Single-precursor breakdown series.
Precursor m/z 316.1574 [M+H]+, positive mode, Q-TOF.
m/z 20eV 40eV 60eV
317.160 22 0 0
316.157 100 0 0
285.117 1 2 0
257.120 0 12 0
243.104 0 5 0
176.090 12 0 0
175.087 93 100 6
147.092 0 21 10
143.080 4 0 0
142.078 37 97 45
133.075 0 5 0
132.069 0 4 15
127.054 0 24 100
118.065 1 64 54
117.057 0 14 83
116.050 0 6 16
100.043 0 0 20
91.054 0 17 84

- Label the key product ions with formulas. 257.120 C14H14FN4+; 175.087 C10H11N2O+; 147.092 C9H11N2+; 142.078 C6H9FN3+; 118.065 C8H8N+; 116.050 C8H6N+
- Elemental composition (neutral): C16H18FN5O
- Canonical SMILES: CCc1ncnc(NC2CC(=O)N(C)C2c2cccnc2)c1F
